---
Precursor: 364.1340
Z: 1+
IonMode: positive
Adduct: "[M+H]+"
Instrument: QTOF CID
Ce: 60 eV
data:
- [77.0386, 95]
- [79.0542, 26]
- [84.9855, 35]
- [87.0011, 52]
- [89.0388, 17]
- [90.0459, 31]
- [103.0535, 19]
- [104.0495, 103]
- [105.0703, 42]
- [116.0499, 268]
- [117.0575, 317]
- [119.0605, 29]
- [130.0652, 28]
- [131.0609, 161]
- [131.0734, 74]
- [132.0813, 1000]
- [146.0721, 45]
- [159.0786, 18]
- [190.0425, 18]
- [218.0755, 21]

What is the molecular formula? C18H17N7S. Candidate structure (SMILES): CCc1ccc(-c2nc(SCc3nnnn3-c3ccccc3)n[nH]2)cc1.
